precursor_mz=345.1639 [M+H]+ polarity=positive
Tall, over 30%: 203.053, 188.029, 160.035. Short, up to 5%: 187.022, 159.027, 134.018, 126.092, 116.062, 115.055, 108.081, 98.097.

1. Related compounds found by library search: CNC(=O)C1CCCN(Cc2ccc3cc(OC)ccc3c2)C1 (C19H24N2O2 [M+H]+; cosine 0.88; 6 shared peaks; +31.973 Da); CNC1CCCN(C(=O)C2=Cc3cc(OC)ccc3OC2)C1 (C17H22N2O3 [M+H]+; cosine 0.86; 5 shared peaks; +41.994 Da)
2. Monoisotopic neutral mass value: 344.1558
3. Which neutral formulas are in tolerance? C15H27ClF2O4 (+0.1 ppm), C19H24N2O2S (+2.3 ppm), C13H29ClN2O4S (+8.6 ppm), C12H29N2O5PS (+9.1 ppm); 64 CHNOPSFCl formulas within 10 ppm
4. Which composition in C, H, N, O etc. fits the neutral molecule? C19H24N2O2S
5. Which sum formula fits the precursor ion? C19H25N2O2S+
6. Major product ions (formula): 203.053 C12H11OS+; 188.029 C11H8OS+; 160.035 C10H8S+
7. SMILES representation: c1(-c2ccc(CNC(=O)C3CCN(C)CC3)s2)ccc(OC)cc1
8. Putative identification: N-{[5-(4-methoxyphenyl)thiophen-2-yl]methyl}-1-methylpiperidine-4-carboxamide
9. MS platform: Bruker timsTOF Pro 2
10. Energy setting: 60 eV
11. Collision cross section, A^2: 191.3
